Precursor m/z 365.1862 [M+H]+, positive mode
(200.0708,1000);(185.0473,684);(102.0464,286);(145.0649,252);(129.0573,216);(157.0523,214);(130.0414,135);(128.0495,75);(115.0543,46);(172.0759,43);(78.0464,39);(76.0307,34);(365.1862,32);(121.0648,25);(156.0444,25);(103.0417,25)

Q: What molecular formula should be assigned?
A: C22H24N2O3
Q: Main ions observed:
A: 200.0708 C12H10NO2+, 185.0473 C11H7NO2+, 102.0464 C8H6+
Q: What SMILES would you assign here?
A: CCOc1ccccc1CCNC(=O)C=Cc1c[nH]c2c(OC)cccc12
Q: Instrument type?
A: Orbitrap ID-X, MSn scans merged into one pseudo-MS2
Q: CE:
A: NCE 15/20/40/60 merged
